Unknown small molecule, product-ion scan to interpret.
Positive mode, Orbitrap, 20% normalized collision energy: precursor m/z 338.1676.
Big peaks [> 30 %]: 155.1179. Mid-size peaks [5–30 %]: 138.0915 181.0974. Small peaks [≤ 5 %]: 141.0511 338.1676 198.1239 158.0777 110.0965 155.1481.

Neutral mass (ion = [M+H]+): 338.1676 - 1.0073 = 337.1603 Da.
Mass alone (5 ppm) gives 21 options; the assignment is C17H21F2N3O2, error +0.4 ppm, RDBE 8.
Interpretation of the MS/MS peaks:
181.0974 C9H13N2O2+, loss of C8H9F2N
155.1179 C8H15N2O+, loss of C9H7F2NO
141.0511 C8H7F2+, loss of C9H15N3O2
138.0915 C8H12NO+, loss of C9H10F2N2O
Pieces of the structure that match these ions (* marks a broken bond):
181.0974 *C(=O)NCc1nc(C(C)(C)C)co1
155.1179 *NCc1nc(C(C)(C)C)co1
141.0511 *C(C)c1cccc(F)c1F
138.0915 *Cc1nc(C(C)(C)C)co1
This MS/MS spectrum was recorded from c1(F)c(F)cccc1C(C)NC(=O)NCc1nc(C(C)(C)C)co1, which has the formula C17H21F2N3O2.
